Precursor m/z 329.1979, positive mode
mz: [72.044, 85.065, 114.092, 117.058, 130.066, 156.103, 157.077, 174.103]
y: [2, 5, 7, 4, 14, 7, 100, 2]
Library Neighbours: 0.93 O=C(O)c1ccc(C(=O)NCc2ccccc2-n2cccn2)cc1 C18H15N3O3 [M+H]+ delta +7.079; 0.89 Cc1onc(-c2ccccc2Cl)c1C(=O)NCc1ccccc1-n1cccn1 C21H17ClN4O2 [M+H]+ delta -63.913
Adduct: [M+H]+
Formula: C18H24N4O2
Smiles: CC(C)(C)C(=O)NCCC(=O)NCc1ccccc1-n1cccn1
Instrument: Bruker timsTOF Pro 2
Collision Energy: 40 eV
Ccs: 179.6
